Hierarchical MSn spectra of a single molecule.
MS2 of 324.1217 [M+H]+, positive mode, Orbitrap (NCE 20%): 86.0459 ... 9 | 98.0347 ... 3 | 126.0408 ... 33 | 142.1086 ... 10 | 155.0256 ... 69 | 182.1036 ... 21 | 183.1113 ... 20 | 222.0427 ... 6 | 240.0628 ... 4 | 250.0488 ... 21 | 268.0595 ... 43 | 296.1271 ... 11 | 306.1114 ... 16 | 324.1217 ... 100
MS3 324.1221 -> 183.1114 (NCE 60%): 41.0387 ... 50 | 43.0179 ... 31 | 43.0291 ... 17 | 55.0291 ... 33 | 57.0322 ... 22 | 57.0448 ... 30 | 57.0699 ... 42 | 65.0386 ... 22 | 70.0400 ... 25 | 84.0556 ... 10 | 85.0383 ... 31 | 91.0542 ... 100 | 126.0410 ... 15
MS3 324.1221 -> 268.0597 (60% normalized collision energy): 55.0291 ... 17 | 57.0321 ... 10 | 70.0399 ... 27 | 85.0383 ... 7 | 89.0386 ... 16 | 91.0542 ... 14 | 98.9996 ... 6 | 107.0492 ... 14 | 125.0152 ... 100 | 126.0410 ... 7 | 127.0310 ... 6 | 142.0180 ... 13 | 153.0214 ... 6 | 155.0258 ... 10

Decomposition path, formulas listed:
C14H19ClN5O2+ -(C7H6ClO)-> C7H13N5O+
C14H19ClN5O2+ -(C4H8)-> C10H11ClN5O2+
FORMULA	C14H18ClN5O2
SMILES	CCCCn1nnc(NC(=O)COc2ccc(Cl)cc2C)n1
NAME	N-(2-butyl-2H-tetrazol-5-yl)-2-(4-chloro-2-methylphenoxy)acetamide
